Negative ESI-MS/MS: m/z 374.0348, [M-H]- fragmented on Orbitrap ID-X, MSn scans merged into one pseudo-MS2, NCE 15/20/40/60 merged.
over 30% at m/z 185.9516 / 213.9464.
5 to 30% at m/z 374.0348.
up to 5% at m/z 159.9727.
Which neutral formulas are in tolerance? C13H16Cl2N5O2P (+0.6 ppm), C11H3F6N9 (+1.4 ppm), C19H15Cl2NO3 (-2.2 ppm), C18H6FN5O4 (+4.5 ppm); 77 CHNOPSFCl formulas within 5 ppm. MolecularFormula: C19H15Cl2NO3. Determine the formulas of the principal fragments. 213.9464 C8H2Cl2NO2-, 185.9516 C7H2Cl2NO-. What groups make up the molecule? lactam, ketone, alcohol, benzene ring, aryl chloride. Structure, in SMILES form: O=C(CC1(O)C(=O)Nc2c(Cl)ccc(Cl)c21)c1ccc(C2CC2)cc1.
